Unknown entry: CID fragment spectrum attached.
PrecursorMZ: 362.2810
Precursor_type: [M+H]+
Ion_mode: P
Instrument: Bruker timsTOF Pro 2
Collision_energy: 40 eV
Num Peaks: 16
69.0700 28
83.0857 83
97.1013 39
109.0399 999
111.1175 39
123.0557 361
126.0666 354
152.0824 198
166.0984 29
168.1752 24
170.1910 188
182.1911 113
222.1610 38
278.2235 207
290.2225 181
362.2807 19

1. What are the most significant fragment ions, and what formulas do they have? 290.2225 C17H28N3O+, 278.2235 C16H28N3O+, 170.1910 C11H24N+, 152.0824 C7H10N3O+, 123.0557 C6H7N2O+, 111.1175 C8H15+, 109.0399 C5H5N2O+, 83.0857 C6H11+
2. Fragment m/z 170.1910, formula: C11H24N+
3. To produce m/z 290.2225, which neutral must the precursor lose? C4H8O
4. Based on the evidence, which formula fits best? C21H35N3O2
5. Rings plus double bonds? 6
6. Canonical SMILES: Cc1cc(C(=O)N2C(C)CC(C(C)(C)C)CC2C)n(C2CCOCC2)n1
